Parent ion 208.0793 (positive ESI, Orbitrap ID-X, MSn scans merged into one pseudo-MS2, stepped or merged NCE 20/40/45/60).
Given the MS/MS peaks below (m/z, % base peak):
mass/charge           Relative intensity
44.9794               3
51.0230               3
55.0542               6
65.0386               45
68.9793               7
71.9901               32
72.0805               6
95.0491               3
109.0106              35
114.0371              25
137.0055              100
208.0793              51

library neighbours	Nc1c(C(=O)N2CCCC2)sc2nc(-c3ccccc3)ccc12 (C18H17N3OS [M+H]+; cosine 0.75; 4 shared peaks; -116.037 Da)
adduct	[M+H]+
formula	C11H13NOS
neutral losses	C4H9N (pyrrolidine) to 137.0055
rdbe	6
smiles	Oc1ccccc1C(=S)N1CCCC1
name	K-Ras-IN-1
